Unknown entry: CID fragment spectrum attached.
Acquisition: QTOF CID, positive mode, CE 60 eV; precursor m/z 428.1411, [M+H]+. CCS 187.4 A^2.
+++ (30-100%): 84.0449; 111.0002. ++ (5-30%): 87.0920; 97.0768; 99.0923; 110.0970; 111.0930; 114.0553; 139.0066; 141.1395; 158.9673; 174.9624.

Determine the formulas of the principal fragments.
158.9673 C6H4ClOS+; 111.0002 C6H4Cl+; 84.0449 C4H6NO+
What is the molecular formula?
C19H26ClN3O4S
Resolved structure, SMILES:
O=C(C1CN(S(=O)(=O)c2ccccc2Cl)CCO1)N1CCN(C2CCC2)CC1
